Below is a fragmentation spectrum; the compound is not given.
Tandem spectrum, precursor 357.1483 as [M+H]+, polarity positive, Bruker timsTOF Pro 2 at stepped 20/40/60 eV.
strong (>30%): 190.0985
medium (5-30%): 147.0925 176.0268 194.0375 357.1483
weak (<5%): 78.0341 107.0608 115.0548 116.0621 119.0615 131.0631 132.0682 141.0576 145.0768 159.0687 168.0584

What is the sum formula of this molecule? C19H21ClN4O
Enter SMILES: O=C(NC1CCN(c2ccccn2)C1)N1CCc2ccc(Cl)cc2C1
